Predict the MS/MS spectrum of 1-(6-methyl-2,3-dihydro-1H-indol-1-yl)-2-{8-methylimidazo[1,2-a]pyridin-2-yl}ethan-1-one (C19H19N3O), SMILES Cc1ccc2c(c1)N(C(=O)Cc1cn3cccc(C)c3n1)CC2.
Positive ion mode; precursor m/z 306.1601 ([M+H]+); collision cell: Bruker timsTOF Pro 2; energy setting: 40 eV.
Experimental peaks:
msms = [(145.0768, 100, "C9H9N2+"), (173.0717, 8, "C10H9N2O+"), (119.0620, 7, "C7H7N2+"), (134.0970, 5, "C9H12N+")]
Ion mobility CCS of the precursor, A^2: 177.1
